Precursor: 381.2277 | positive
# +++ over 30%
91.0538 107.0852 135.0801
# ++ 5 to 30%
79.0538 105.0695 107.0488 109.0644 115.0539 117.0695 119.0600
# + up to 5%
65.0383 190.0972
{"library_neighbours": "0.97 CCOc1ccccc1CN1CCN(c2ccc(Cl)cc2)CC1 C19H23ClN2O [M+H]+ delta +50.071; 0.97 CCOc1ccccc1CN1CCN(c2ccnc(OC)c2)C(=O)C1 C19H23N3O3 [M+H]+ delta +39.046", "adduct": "[M+H]+", "formula": "C22H28N4O2", "fragments": "135.0801 C9H11O+, 119.0600 C7H7N2+, 117.0695 C9H9+, 109.0644 C7H9O+, 107.0852 C8H11+, 107.0488 C7H7O+, 105.0695 C8H9+, 91.0538 C7H7+", "groups": "amide, secondary amine, benzene ring, pyridine, pyrrolidine", "smiles": "CCOc1ccccc1CNC1CCN(c2ccc(C(=O)NC3CC3)cn2)C1", "name": "N-CYCLOPROPYL-6-(3-{[(2-ETHOXYPHENYL)METHYL]AMINO}PYRROLIDIN-1-YL)PYRIDINE-3-CARBOXAMIDE", "instrument": "Orbitrap ID-X", "collision_energy": "NCE 60"}
